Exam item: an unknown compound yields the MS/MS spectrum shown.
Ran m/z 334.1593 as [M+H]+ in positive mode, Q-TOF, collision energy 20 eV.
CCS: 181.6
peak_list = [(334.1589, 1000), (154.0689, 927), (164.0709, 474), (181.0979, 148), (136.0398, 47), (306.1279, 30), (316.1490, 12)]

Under [M+H]+, neutral M equals 334.1593 - 1.0073 = 333.1520 Da.
Note: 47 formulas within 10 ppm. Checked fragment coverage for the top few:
C14H24FN3O3S -0.7 ppm, 100%
C15H28NO3PS -2.2 ppm, 100%
C17H23N3O2S +2.8 ppm, 100%
C14H21F2N3O4 +6.0 ppm, 100%
In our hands C17H23N3O2S and C14H21F2N3O4 covered the product ions equally; we went with C17H23N3O2S (+2.8 ppm, RDBE 8).
Peak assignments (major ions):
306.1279 C15H20N3O2S+, loss of ethylene (C2H4)
181.0979 C9H13N2O2+, loss of C8H11NS
164.0709 C9H10NO2+, loss of C8H14N2S
154.0689 C8H12NS+, loss of C9H12N2O2
136.0398 C7H6NO2+, loss of C10H18N2S
Bond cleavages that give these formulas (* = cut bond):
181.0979 *NC(=O)c1ccc(C)nc1OCC
164.0709 *C(=O)c1ccc(C)nc1OCC
154.0689 *CCc1nc(CC)c(C)s1
136.0398 *Oc1nc(C)ccc1C(*)=O
The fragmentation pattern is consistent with CCOc1nc(C)ccc1C(=O)NCCc1nc(CC)c(C)s1, formula C17H23N3O2S.
